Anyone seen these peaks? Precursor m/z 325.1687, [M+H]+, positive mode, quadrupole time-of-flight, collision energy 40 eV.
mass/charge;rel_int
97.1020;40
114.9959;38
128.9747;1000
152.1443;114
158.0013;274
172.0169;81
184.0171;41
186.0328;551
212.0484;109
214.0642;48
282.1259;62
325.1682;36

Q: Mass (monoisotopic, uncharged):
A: 324.1605
Q: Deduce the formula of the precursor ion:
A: C17H26ClN2O2+
Q: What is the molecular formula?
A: C17H25ClN2O2
Q: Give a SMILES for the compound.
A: C1CCC(CN2CCCN(C(=O)c3ccc(Cl)o3)CC2)CC1
Q: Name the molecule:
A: 1-(5-chlorofuran-2-carbonyl)-4-(cyclohexylmethyl)-1,4-diazepane
